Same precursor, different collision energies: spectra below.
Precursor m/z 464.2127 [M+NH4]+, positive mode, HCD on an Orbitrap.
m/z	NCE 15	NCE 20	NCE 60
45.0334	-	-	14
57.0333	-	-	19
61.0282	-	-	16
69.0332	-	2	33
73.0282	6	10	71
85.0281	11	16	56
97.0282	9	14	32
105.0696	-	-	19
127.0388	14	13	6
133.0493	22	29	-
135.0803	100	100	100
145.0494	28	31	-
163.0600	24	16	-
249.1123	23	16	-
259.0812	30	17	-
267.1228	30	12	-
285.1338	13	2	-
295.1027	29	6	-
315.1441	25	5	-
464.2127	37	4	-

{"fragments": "315.1441 C15H23O7+, 295.1027 C11H19O9+, 285.1338 C14H21O6+, 267.1228 C14H19O5+, 259.0812 C11H15O7+, 249.1123 C14H17O4+, 163.0600 C6H11O5+, 145.0494 C6H9O4+", "formula": "C20H30O11", "class": "Carbohydrates and carbohydrate conjugates", "smiles": "COc1ccc(CCOC2OC(COC3OCC(O)C(O)C3O)C(O)C(O)C2O)cc1", "name": "2-(4-methoxyphenyl)ethyl 6-O-a-L-arabinopyranosyl-b-D-glucopyranoside", "reported_from": "Rhodiola rosea, Rhodiola heterodonta"}
